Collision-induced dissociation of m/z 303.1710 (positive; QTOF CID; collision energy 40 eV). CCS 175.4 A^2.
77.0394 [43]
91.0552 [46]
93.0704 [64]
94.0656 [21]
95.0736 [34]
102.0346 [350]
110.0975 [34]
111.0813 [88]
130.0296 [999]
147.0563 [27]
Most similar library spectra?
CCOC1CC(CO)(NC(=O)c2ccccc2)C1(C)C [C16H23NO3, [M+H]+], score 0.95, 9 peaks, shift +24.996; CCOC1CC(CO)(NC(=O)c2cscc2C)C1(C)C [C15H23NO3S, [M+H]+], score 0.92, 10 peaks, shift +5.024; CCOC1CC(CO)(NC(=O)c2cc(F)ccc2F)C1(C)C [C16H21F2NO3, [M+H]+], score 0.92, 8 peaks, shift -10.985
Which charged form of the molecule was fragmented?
[M+H]+
Candidate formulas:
C8H24FN6O3P (+1.9 ppm), C17H22N2O3 (+2.3 ppm), C14H26ClF3O (+4.3 ppm), C12H23ClN6O (+5.1 ppm), C10H19FN8O2 (+7.4 ppm); 21 CHNOPSFCl formulas within 10 ppm
Write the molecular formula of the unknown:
C17H22N2O3
What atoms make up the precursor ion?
C17H23N2O3+
Annotate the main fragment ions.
130.0296 C8H4NO+, 111.0813 C7H11O+, 102.0346 C7H4N+, 93.0704 C7H9+, 91.0552 C7H7+
2D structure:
CCOC1CC(CO)(NC(=O)c2cccc(C#N)c2)C1(C)C
